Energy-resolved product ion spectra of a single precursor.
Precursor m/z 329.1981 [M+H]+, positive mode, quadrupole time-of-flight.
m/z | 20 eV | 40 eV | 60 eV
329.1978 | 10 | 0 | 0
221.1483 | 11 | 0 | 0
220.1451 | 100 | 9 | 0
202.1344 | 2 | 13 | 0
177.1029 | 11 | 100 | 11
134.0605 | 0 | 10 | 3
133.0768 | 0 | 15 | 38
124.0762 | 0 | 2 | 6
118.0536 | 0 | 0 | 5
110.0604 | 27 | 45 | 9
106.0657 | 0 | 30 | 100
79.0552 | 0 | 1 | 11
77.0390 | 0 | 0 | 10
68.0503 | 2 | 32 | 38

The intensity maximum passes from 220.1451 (C12H18N3O+) at low energy to 106.0657 (C7H8N+) at high energy.
Fragment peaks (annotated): 220.1451 C12H18N3O+; 202.1344 C12H16N3+; 177.1029 C10H13N2O+; 133.0768 C8H9N2+; 110.0604 C6H8NO+; 106.0657 C7H8N+; 77.0390 C6H5+; 68.0503 C4H6N+
So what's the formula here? C18H24N4O2
Structural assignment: CCc1ccnc(C(=O)N2CCN(Cc3c(C)noc3C)CC2)c1
Title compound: 1-[(3,5-dimethyl-1,2-oxazol-4-yl)methyl]-4-(4-ethylpyridine-2-carbonyl)piperazine
